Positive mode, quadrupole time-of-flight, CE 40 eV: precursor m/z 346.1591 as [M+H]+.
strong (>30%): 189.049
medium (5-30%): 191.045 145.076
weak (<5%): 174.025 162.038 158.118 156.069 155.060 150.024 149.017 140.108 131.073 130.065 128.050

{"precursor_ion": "C18H24N3O2S+", "formula": "C18H23N3O2S", "smiles": "CC1CC(C(=O)O)CC(C)N1Cc1csc(Nc2ccccc2)n1"}
